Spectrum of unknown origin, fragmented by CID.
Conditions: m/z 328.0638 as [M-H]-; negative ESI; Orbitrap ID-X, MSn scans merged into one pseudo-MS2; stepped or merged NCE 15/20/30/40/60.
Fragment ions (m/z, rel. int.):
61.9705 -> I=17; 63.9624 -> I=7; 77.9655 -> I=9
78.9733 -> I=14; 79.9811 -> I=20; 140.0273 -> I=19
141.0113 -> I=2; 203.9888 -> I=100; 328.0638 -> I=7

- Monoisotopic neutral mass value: 329.0713
- Deduce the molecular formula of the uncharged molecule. C12H16ClN5O2S
- How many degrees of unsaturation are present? 7
- Present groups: sulfonamide; benzene ring; aryl chloride
- Proposed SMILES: Cc1cc(S(=O)(=O)NCc2nc(N(C)C)n[nH]2)ccc1Cl
- Known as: 4-chloro-N-{[5-(dimethylamino)-4H-1,2,4-triazol-3-yl]methyl}-3-methylbenzene-1-sulfonamide
